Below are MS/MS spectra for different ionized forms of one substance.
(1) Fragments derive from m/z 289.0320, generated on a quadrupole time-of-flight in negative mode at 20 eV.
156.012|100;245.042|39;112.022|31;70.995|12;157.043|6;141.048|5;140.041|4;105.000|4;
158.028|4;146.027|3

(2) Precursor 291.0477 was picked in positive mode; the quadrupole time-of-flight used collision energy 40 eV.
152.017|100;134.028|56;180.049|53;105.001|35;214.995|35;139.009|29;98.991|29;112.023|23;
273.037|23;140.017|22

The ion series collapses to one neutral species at 290.0393 from 289.0320 as [M-H]-; 290.0404 from 291.0477 as [M+H]+.
Give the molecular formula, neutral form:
C10H14N2O4S2
Note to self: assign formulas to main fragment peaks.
from the [M-H]- precursor, 245.042 C9H13N2O2S2-, 157.043 C6H9N2OS-, 156.012 C6H6NO2S-, 141.048 C6H9N2S-, 112.022 C5H6NS-
Translate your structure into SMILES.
Cc1sc(CCNS(=O)(=O)C2CC2)nc1C(=O)O
